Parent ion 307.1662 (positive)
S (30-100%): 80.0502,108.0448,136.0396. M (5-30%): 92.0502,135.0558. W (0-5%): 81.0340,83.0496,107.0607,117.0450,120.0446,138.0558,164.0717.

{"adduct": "[M+H]+", "neutral_mass": "306.1580", "formula": "C16H22N2O4", "fragments": "136.0396 C7H6NO2+; 135.0558 C7H7N2O+; 108.0448 C6H6NO+; 92.0502 C6H6N+; 80.0502 C5H6N+", "groups": "amide; pyridine; morpholine", "smiles": "CCOc1nc(C)ccc1C(=O)N1CCOCC12CCOC2", "instrument": "Bruker timsTOF Pro 2", "collision_energy": "60 eV", "ccs": "170.0"}
